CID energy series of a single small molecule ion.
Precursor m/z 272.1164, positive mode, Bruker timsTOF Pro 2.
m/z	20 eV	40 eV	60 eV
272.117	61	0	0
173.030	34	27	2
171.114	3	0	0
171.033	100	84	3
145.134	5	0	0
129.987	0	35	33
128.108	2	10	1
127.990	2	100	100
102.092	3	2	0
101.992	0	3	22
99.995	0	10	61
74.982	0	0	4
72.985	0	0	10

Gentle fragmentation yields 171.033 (C7H8ClN2O+) as the main ion, while stronger fragmentation makes 127.990 (C5H3ClNO+) the main ion.
Question: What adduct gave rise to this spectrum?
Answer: [M+H]+
Question: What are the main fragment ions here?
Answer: 171.033 C7H8ClN2O+, 128.108 C7H14NO+, 127.990 C5H3ClNO+, 99.995 C4H3ClN+
Question: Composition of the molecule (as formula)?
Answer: C12H18ClN3O2
Question: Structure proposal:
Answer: CC1COCCN1CCNC(=O)c1cc(Cl)c[nH]1
